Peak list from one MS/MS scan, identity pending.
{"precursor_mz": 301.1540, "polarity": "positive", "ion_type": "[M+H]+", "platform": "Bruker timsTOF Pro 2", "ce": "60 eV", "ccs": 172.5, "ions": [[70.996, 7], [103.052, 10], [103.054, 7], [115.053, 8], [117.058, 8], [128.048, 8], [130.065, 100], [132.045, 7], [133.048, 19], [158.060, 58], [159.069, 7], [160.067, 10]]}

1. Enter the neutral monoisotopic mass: 300.1474
2. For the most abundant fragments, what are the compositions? 159.069 C10H9NO+, 158.060 C10H8NO+, 130.065 C9H8N+, 117.058 C8H7N+
3. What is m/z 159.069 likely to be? C10H9NO+
4. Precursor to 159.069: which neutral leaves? C7H12NO2
5. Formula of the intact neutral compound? C17H20N2O3
6. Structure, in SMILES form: CN(CC1CC(O)C1)C(=O)Cc1cc2ccccc2[nH]c1=O
